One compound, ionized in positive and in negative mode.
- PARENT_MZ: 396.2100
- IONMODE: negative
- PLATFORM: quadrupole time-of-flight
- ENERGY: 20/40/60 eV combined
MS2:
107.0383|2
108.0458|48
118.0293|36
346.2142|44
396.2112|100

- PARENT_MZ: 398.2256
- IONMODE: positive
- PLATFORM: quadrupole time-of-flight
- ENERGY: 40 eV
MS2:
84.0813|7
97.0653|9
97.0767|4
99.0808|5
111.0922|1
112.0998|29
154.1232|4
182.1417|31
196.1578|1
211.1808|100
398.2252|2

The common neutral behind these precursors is 397.2173 from 396.2100 as [M-H]-, 397.2183 from 398.2256 as [M+H]+.
FORMULA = C20H29F2N3O3
FRAGMENTS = from the [M+H]+ precursor, 211.1808 C12H23N2O+; 182.1417 C10H18N2O+; 112.0998 C6H12N2+; 97.0653 C6H9O+; 84.0813 C5H10N+
NAME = N-[2-(difluoromethoxy)phenyl]-2-{4-[(oxan-4-yl)methyl]piperazin-1-yl}propanamide
SMILES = CC(C(=O)Nc1ccccc1OC(F)F)N1CCN(CC2CCOCC2)CC1
